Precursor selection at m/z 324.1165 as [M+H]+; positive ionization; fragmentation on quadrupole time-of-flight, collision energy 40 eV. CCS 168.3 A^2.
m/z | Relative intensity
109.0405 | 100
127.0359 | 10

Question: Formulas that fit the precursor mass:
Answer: C15H15F2N3O3 (+3.3 ppm), C13H17F4N3S (+4.0 ppm), C20H18ClNO (+4.7 ppm); 53 CHNOPSFCl formulas within 10 ppm
Question: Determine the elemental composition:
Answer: C15H15F2N3O3
Question: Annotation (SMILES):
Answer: Cn1cc(C(=O)N(CCC(=O)O)Cc2cccc(F)c2F)cn1
